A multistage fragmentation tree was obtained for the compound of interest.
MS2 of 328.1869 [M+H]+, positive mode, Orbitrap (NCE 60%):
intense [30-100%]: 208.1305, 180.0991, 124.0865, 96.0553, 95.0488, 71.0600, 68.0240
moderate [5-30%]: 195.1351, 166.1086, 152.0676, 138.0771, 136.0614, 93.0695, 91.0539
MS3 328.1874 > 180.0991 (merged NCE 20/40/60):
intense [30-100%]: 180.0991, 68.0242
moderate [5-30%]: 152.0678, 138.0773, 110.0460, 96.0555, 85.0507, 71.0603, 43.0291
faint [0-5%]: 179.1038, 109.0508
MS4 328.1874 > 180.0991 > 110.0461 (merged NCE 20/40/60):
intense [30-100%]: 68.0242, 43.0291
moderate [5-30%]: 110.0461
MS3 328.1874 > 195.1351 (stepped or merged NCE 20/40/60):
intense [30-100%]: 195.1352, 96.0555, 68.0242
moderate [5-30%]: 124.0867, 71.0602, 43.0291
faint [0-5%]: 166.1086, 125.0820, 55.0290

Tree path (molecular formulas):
C16H22N7O+ -(C10H12O)-> C6H10N7+
C16H22N7O+ -(C8H7NO)-> C8H15N6+
Q: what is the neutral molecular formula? C16H21N7O. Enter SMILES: CCNc1nc(NCC)nc(N(C#N)CCOc2ccccc2)n1.
